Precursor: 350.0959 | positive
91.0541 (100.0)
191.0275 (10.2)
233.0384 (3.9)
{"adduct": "[M+H]+", "candidate_formulas": "C19H15N3O2S (+0.4 ppm), C12H25Cl2NO4S (+1.4 ppm), C9H24N3O5PS2 (-2.5 ppm); 51 CHNOPSFCl formulas within 5 ppm", "formula": "C19H15N3O2S", "fragments": "191.0275 C9H7N2OS+, 91.0541 C7H7+", "smiles": "c1ccc(C)c2nc(N(Cc3ccccc3)C(=O)c3ccno3)sc12", "instrument": "Orbitrap ID-X", "collision_energy": "NCE 30%"}
